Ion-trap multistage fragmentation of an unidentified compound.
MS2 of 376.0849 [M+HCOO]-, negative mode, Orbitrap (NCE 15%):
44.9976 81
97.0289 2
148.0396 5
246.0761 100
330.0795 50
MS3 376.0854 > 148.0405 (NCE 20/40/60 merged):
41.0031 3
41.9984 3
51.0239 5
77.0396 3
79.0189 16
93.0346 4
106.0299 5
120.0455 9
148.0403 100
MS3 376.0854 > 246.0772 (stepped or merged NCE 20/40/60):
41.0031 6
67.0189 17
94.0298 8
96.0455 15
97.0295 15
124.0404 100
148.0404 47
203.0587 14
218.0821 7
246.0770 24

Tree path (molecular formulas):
C18H18NO6S- -(C5H6O2S)-> C13H12NO4-
{"formula": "C17H17NO4S", "smiles": "Cc1cc(C(=O)NCC(O)(c2ccoc2)c2cccs2)c(C)o1"}
